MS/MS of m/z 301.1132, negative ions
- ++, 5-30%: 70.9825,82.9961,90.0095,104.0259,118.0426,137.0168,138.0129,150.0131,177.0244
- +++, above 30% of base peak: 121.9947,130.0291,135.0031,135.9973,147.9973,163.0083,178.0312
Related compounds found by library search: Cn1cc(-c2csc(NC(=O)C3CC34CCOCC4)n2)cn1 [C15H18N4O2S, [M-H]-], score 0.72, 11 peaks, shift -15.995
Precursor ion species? [M-H]-
Which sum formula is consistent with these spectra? C15H18N4OS
The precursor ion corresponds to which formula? C15H17N4OS-
Product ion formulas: 177.0244 C7H5N4S-; 163.0083 C6H3N4S-; 150.0131 C6H4N3S-; 147.9973 C6H2N3S-; 135.0031 C6H3N2S-
Neutral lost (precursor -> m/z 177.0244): C8H12O
Best-matching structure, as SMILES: C=CCC(CC=C)C(=O)Nc1nc(-c2cnn(C)c2)cs1
Instrument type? Bruker timsTOF Pro 2
Which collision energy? 60 eV
CCS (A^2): 179.7
